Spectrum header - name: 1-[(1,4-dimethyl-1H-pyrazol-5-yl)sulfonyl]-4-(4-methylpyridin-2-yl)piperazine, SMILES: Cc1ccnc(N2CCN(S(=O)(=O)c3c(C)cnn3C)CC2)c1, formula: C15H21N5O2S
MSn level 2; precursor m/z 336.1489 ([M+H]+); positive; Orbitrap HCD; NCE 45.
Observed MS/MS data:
INTENSE, >30%: 109.0756 [C6H9N2+] | MODERATE, 5-30%: 135.0913 [C8H11N2+]; 133.0756 [C8H9N2+]; 121.0756 [C7H9N2+]; 108.0678 [C6H8N2+] | FAINT, <5%: 176.1181 [C10H14N3+]; 147.0913 [C9H11N2+]; 122.0834 [C7H10N2+]
